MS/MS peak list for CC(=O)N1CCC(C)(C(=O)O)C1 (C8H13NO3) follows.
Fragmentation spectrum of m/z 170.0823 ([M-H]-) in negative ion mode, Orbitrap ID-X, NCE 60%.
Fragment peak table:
(41.0028,2) (41.9981,100) (58.0293,90) (128.0711,6)
